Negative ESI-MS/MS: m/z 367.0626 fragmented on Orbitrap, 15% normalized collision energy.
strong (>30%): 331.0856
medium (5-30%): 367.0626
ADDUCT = [M+Cl]-
FORMULA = C17H17ClN2O3
NEUTRAL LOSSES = ClH (hydrogen chloride) to 331.0856
SMILES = O=C(CN1C(=O)C2C3CCC(C3)C2C1=O)Nc1cccc(Cl)c1
NAME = N-(3-chlorophenyl)-2-(1,3-dioxooctahydro-2H-4,7-methanoisoindol-2-yl)acetamide
